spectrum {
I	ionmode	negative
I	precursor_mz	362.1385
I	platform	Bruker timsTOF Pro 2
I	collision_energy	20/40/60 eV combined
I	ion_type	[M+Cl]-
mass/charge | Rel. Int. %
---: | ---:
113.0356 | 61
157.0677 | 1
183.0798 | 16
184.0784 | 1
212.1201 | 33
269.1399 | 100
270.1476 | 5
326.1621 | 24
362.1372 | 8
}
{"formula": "C17H21N5O2", "smiles": "CNC(=O)NCC(=O)Nc1ccc(-c2ncc3n2CCCC3)cc1"}
